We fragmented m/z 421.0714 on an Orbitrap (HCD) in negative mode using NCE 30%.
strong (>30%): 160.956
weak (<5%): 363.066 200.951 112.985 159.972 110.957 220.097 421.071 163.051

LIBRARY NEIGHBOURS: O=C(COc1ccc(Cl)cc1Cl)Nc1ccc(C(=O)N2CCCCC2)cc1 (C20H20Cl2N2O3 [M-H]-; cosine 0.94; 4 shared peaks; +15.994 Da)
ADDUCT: [M-H]-
NEUTRAL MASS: 422.0800
FORMULA: C20H20Cl2N2O4
FRAGMENTS: 363.066 C18H17Cl2N2O2-, 200.951 C8H3Cl2O2-, 160.956 C6H3Cl2O-
GROUPS: amide, lactam, benzene ring, aryl chloride
SMILES: CN1C(=O)C(C)(C)COc2cc(NC(=O)COc3ccc(Cl)cc3Cl)ccc21
